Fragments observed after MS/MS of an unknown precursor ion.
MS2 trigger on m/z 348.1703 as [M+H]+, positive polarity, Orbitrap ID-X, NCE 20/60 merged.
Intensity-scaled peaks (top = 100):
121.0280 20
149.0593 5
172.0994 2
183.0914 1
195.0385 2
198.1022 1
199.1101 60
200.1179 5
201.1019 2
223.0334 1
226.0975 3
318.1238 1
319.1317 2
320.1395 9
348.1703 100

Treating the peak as [M+H]+ leaves a neutral of 348.1703 - 1.0073 = 347.1630 Da.
Formula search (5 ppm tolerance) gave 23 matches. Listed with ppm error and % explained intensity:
C11H19F2N9O2 +0.1 ppm, 98%
C21H21N3O2 -1.0 ppm, 98%
C12H23FN7O2P -1.3 ppm, 89%
C18H22FN3O3 -4.3 ppm, 98%
Candidate C21H21N3O2 preferred (-1.0 ppm, RDBE 13); candidates such as C11H19F2N9O2 achieve the same coverage only with more heteroatom kinds.
Which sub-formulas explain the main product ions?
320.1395 C19H18N3O2+, loss of ethylene (C2H4)
200.1179 C12H14N3+, loss of C9H8O2
199.1101 C12H13N3+, loss of C9H9O2
149.0593 C9H9O2+, loss of C12H13N3
121.0280 C7H5O2+, loss of C14H17N3
Likely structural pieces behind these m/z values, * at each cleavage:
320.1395 *Oc1ccc(C(=O)Nc2cccc(-c3cnc4n3CCC4)c2)cc1
200.1179 *Nc1cccc(-c2cnc3n2CCC3)c1
199.1101 *Nc1cccc(-c2cnc3n2CCC3)c1
149.0593 *C(=O)c1ccc(OCC)cc1
Identified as CCOc1ccc(C(=O)Nc2cccc(-c3cnc4n3CCC4)c2)cc1 (molecular formula C21H21N3O2).
